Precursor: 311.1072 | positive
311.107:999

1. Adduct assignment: [M+H]+
2. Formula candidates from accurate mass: C15H14N6S (-0.5 ppm), C9H13F3N6O3 (-0.6 ppm), C12H23O5PS (-1.5 ppm), C14H15F5O2 (+2.3 ppm), C17H15ClN4 (+4.5 ppm); 27 CHNOPSFCl formulas within 5 ppm
3. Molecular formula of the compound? C15H14N6S
4. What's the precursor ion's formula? C15H15N6S+
5. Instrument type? Orbitrap ID-X
6. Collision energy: 20% (normalized)
